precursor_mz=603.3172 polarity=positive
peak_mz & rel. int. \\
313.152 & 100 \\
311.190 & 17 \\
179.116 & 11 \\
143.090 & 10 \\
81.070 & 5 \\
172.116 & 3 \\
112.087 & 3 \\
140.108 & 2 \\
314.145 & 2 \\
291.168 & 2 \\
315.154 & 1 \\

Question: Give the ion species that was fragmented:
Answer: [2M+Na]+
Question: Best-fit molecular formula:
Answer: C16H22N2O3
Question: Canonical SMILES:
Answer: C(C(=O)NC(C)CCN1CCCC1=O)c1ccccc1O
Question: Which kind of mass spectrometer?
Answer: Bruker timsTOF Pro 2
Question: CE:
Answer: 20/40/60 eV combined
Question: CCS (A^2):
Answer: 240.0
